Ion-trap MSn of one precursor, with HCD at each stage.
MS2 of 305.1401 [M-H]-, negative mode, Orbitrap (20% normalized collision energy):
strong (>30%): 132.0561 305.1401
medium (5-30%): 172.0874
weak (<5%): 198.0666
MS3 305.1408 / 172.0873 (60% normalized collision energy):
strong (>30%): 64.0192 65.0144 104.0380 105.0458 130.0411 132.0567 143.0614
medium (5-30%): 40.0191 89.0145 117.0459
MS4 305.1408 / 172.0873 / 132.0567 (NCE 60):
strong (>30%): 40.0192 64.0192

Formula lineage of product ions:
C18H17N4O-, minus C8H7NO gives C10H10N3-, minus C3H4 gives C7H6N3-
1. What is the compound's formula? C18H18N4O
2. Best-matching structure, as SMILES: Cc1cc(NC2CCC(=O)NC2c2ccccc2)ncc1C#N
